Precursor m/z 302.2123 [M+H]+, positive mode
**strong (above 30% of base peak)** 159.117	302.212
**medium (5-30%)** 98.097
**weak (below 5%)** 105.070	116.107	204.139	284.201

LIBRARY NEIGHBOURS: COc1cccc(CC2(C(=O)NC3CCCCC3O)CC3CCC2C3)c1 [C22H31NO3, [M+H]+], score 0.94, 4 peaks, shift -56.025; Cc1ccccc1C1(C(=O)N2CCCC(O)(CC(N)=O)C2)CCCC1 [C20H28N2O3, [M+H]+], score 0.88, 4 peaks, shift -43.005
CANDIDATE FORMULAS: C19H27NO2 (+2.8 ppm), C12H24FN7O (+7.9 ppm), C16H31NO2S (-8.4 ppm), C14H25F2N5 (-9.2 ppm); 9 CHNOPSFCl formulas within 10 ppm
FORMULA: C19H27NO2
FRAGMENTS: 159.117 C12H15+, 98.097 C6H12N+
GROUPS: amide; alcohol; benzene ring
SMILES: C1CCC(C(=O)NC2CCC(CO)C2)(c2cccc(C)c2)C1
INSTRUMENT: Bruker timsTOF Pro 2
COLLISION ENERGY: 20 eV
CCS: 173.8
